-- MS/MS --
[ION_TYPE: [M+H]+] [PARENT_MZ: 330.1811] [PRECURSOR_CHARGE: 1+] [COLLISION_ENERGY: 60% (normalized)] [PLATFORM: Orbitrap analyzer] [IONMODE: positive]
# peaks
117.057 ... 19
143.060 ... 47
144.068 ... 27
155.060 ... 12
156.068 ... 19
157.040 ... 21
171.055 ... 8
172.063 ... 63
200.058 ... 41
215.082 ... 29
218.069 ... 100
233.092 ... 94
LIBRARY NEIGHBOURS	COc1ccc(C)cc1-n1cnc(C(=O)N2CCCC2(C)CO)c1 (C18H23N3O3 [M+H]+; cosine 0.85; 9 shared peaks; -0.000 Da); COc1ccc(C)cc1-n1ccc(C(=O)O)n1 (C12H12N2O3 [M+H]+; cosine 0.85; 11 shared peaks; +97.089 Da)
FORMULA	C18H23N3O3
SMILES	O(C)c1ccc(C)cc1-n1ccc(C(=O)N(C)CC(O)C2CC2)n1
